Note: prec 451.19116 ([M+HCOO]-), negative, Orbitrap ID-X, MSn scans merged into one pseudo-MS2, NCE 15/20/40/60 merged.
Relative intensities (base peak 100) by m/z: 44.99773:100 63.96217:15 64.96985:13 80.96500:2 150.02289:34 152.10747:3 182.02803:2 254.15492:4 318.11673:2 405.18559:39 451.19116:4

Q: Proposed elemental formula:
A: C21H30N2O4S
Q: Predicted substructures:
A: amide; sulfonamide; benzene ring; morpholine
Q: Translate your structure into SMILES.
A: O=C(CC1CC2CCC1C2)NCc1ccccc1CS(=O)(=O)N1CCOCC1
